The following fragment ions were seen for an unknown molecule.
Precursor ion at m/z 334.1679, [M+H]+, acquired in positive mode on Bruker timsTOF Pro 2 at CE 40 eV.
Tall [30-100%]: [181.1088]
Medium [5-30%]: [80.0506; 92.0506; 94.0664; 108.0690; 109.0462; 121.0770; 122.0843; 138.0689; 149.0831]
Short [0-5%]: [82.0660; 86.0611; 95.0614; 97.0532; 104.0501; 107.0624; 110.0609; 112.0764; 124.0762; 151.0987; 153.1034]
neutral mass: 333.1601
precursor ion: C16H21FN5O2+
fragments: 181.1088 C8H13N4O+; 124.0762 C7H10NO+; 112.0764 C6H10NO+; 109.0462 C7H6F+; 86.0611 C4H8NO+
diagnostic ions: 109.0462 = fluorobenzyl
formula: C16H20FN5O2
rdbe: 9
groups: amide; methoxy; tertiary amine; benzene ring; pyrrolidine; aryl fluoride
smiles: COC1CN(CC(=O)NCc2ccccc2F)CC1c1c[nH]nn1
